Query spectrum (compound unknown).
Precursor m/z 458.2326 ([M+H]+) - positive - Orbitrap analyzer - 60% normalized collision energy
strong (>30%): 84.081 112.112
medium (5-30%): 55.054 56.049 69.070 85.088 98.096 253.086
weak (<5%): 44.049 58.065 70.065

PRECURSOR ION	C29H32NO4+
DIAGNOSTIC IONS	84.081 = tetrahydropyridinium (piperidine type)
FORMULA	C29H31NO4
GROUPS	phenol, tertiary amine, benzene ring, piperidine
SMILES	CC1=C(c2ccc(O)cc2)C(c2ccc(OCCN3CCCCC3)cc2)Oc2cc(O)ccc21
NAME	rac-Acolbifene
